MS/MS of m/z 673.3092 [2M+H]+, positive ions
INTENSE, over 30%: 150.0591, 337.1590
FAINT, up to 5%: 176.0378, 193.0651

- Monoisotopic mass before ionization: 336.1508
- Composition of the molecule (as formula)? C17H24N2O3S
- Label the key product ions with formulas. 176.0378 C6H10NO3S+, 150.0591 C5H12NO2S+
- What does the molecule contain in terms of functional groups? sulfone; urea; benzene ring; pyrrolidine
- Canonical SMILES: CS(=O)(=O)C1CCN(C(=O)NCC2CC(c3ccccc3)C2)C1
- Instrument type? Bruker timsTOF Pro 2
- Which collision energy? 40 eV
- Collision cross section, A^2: 251.5
